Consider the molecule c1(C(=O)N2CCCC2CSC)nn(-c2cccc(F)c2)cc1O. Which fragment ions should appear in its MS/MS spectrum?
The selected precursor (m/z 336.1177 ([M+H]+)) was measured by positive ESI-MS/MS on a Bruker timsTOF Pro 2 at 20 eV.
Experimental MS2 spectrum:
288.1145(999) C15H15FN3O2+ / 234.0676(857) C11H9FN3O2+ / 205.0410(785) C10H6FN2O2+ / 336.1179(443) C16H19FN3O2S+ / 132.0845(119) C6H14NS+ / 84.0812(60) C5H10N+ / 222.0676(52) C10H9FN3O2+ / 67.0549(24) C5H7+
